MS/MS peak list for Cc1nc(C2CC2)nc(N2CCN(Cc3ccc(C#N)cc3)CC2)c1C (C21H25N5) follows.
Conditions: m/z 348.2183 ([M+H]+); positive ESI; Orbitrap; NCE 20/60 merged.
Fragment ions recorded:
- Big peaks (30-100%): 348.2179 [C21H26N5+]
- Mid-size peaks (5-30%): 149.1071 [C9H13N2+], 163.1227, 176.1181 [C10H14N3+], 190.1337 [C11H16N3+], 204.1495 [C12H18N3+]
- Small peaks (0-5%): 116.0492 [C8H6N+], 147.0915 [C9H11N2+], 148.0992 [C9H12N2+], 177.1259 [C10H15N3+], 217.1449 [C12H17N4+]
